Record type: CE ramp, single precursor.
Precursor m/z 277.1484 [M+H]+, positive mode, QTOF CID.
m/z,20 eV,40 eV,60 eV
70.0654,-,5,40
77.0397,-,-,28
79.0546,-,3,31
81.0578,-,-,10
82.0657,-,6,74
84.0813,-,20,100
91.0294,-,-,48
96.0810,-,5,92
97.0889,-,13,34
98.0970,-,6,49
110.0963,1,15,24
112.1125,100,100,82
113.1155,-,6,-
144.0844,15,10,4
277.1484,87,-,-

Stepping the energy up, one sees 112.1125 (C7H14N+) lose its lead to 84.0813 (C5H10N+).
fragments	144.0844 C7H14NS+; 112.1125 C7H14N+; 110.0963 C7H12N+; 98.0970 C6H12N+; 97.0889 C6H11N+; 96.0810 C6H10N+; 84.0813 C5H10N+; 82.0657 C5H8N+
formula	C14H20N4S
smiles	Cc1nc(C)c(C#N)c(SCC2CCCN(C)C2)n1
